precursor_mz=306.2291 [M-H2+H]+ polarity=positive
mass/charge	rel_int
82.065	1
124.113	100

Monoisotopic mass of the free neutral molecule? 307.2372
Possible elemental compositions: C16H29N5O (+0.9 ppm), C14H34N3O2P (-4.5 ppm), C15H34ClN3O (-5.1 ppm), C16H34FNOS (+9.6 ppm); 6 CHNOPSFCl formulas within 10 ppm
Best-fit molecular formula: C16H29N5O
Can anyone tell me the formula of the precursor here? C16H28N5O+
Give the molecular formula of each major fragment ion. 124.113 C8H14N+
Give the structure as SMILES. N(Cc1ccn(CC)n1)C(=O)N(C)C1CCN(CCC)CC1
Compound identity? 3-[(1-ethyl-1H-pyrazol-3-yl)methyl]-1-methyl-1-(1-propylpiperidin-4-yl)urea
MS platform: Bruker timsTOF Pro 2
CE: 20 eV
Collision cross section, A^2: 168.8
